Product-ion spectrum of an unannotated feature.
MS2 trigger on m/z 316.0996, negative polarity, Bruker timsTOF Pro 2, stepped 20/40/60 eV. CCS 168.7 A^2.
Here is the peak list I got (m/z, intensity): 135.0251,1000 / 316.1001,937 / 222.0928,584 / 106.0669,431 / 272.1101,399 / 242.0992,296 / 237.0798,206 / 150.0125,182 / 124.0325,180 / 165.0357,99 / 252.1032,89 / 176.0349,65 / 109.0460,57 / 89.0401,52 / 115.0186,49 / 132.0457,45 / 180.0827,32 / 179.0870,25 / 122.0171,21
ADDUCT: [M-H]-
NEUTRAL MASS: 317.1063
PRECURSOR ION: C17H15FNO4-
FRAGMENTS: 272.1101 C16H15FNO2-, 242.0992 C15H13FNO-, 237.0798 C15H11NO2-, 222.0928 C15H12NO-, 165.0357 C9H6FO2-, 150.0125 C8H3FO2-, 135.0251 C8H4FO-, 124.0325 C7H5FO-
NEUTRAL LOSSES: CO2 (carbon dioxide) to 272.1101
FORMULA: C17H16FNO4
RDBE: 10
GROUPS: carboxylic acid; amide; methoxy; benzene ring; aryl fluoride
SMILES: Cc1cc(NC(=O)Cc2ccc(OC)c(F)c2)ccc1C(=O)O
